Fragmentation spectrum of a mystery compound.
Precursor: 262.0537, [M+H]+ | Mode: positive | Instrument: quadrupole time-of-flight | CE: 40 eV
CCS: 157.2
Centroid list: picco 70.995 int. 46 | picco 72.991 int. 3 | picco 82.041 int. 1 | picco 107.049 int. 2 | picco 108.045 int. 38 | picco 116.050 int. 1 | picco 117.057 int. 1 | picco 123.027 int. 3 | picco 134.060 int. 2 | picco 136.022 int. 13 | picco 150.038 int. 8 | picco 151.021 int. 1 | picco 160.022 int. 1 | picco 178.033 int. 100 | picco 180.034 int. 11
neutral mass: 261.0460
precursor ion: C13H12NO3S+
fragments: 178.033 C9H8NOS+; 150.038 C8H8NS+; 136.022 C7H6NS+
formula: C13H11NO3S
rdbe: 9
groups: ester; furan; thiazole; alkyne
smiles: C#CCOC(=O)Cc1csc(-c2ccc(C)o2)n1
